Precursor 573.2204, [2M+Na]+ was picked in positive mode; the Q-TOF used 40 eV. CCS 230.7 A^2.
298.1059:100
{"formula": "C15H17NO4", "fragments": "298.1059 C15H17NNaO4+"}
